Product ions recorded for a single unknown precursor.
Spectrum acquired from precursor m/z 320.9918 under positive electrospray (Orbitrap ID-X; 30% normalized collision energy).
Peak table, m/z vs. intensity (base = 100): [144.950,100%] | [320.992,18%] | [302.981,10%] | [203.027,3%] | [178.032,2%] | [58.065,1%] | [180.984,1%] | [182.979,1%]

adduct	[M+H]+
formula	C14H9ClN2OS2
smiles	O=C(Nc1nc(-c2ccccc2)cs1)c1ccc(Cl)s1
